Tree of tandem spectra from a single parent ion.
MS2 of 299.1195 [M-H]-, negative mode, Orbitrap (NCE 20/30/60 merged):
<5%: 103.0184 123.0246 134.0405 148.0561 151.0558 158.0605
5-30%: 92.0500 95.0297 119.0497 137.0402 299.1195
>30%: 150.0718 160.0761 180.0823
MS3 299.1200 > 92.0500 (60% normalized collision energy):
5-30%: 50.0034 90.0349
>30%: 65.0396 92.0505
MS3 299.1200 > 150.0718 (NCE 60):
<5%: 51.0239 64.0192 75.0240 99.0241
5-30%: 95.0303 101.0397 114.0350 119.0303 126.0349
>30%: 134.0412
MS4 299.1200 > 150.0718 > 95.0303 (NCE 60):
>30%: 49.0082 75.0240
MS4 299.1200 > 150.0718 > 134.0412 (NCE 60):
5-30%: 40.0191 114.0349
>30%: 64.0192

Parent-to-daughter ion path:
C17H16FN2O2- -(C11H10FNO2)-> C6H6N-
C17H16FN2O2- -(C8H7NO2)-> C9H9FN- -(C3H5N)-> C6H4F-
C17H16FN2O2- -(C8H7NO2)-> C9H9FN- -(CH4)-> C8H5FN-
What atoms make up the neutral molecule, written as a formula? C17H17FN2O2
Q: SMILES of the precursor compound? O=C(Nc1ccccc1)N1CCOC(c2ccc(F)cc2)C1
